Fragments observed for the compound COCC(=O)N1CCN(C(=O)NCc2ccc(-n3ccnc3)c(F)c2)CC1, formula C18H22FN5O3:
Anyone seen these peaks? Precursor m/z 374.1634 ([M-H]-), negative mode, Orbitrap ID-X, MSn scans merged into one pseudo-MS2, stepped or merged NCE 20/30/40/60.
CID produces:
strong (>30%): 88.0403 [C3H6NO2-] 157.0981 [C7H13N2O2-]
medium (5-30%): 41.9983 [CNO-] 216.0577 [C11H7FN3O-] 374.1635 [C18H21FN5O3-]
weak (<5%): 141.0458 [C9H5N2-] 159.0560 [C9H7N2O-] 161.0519 [C9H6FN2-]
